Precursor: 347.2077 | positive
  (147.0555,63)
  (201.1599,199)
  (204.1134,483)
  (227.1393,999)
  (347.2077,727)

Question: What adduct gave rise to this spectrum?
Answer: [M+H]+
Question: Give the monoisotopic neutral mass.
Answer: 346.2005
Question: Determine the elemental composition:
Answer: C18H26N4O3
Question: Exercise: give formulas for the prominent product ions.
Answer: 227.1393 C11H19N2O3+; 204.1134 C11H14N3O+; 201.1599 C10H21N2O2+; 147.0555 C8H7N2O+
Question: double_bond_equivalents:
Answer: 8
Question: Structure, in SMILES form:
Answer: COC(=O)C1CCN(CCCNC(=O)c2cc3c(ccn3C)[nH]2)CC1
Question: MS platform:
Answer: Orbitrap ID-X
Question: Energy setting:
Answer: 20% (normalized)
